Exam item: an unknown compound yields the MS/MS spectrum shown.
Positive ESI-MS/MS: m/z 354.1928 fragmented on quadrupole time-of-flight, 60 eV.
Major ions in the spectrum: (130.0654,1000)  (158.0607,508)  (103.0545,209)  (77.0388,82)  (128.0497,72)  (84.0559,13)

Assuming [M+H]+, subtracting the adduct gives 354.1928 - 1.0073 = 353.1855 Da for the neutral.
Of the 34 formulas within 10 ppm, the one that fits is C19H23N5O2 (+1.0 ppm, RDBE 11).
Reading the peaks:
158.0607 C10H8NO+, loss of C9H16N4O
130.0654 C9H8N+, loss of C10H16N4O2
128.0497 C9H6N+, loss of C10H18N4O2
77.0388 C6H5+, loss of C13H19N5O2; phenyl
Result: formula C19H23N5O2, SMILES Cn1cnnc1C1CC(O)C(CNC(=O)c2ccc3ccn(C)c3c2)C1
